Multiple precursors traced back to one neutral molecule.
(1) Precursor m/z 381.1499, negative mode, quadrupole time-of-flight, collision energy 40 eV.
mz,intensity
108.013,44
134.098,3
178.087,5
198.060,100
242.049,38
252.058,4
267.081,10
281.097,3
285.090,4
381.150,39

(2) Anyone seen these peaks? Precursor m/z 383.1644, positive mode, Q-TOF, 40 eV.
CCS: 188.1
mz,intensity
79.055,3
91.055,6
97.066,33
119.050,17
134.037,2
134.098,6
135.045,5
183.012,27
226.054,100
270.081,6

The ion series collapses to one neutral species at 382.1572 from 381.1499 as [M-H]-; 382.1571 from 383.1644 as [M+H]+.
Which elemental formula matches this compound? C18H26N2O5S. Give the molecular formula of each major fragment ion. from the [M-H]- precursor, 267.081 C12H15N2O3S-; 242.049 C10H12NO4S-; 198.060 C9H12NO2S-; 178.087 C10H12NO2-; 108.013 C2H6NO2S-. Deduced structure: CCNS(=O)(=O)c1ccc(C)c(C(=O)N2CCOC3(CCCOC3)C2)c1.
